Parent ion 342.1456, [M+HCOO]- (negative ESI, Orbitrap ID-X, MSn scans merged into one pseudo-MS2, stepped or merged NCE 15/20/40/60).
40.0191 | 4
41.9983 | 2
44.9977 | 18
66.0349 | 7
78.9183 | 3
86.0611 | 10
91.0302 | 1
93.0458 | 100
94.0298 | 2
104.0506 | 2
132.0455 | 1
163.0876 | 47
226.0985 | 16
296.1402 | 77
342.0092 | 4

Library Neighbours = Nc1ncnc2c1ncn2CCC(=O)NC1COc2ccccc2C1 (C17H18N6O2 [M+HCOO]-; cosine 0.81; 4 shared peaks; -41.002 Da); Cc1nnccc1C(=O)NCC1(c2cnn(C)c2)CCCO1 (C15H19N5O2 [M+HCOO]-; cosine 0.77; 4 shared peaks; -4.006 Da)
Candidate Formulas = C14H23ClF3N (+1.0 ppm), C17H19N3O2 (-1.1 ppm), C10H19N9S (-3.4 ppm), C11H25Cl2N5 (-4.4 ppm), C14H20FN3O3 (-5.0 ppm); 12 CHNOPSFCl formulas within 5 ppm
Formula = C17H19N3O2
Precursor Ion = C18H20N3O4-
Fragments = 296.1402 C17H18N3O2-; 226.0985 C13H12N3O-; 163.0876 C9H11N2O-; 93.0458 C5H5N2-; 86.0611 C4H8NO-
Smiles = CC(C)C(=O)Nc1cc(C(=O)NCc2ccccc2)ccn1
